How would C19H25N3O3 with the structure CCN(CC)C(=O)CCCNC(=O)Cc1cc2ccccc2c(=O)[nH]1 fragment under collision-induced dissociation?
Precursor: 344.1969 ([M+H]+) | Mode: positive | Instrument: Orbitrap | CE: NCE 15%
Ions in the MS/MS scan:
major: m/z 159.149 [C8H19N2O+] 344.197 [C19H26N3O3+]
moderate: m/z 142.123 [C8H16NO+] 186.055 [C11H8NO2+] 271.108 [C15H15N2O3+]
minor: m/z 74.096 [C4H12N+] 185.128 [C9H17N2O2+] 213.091
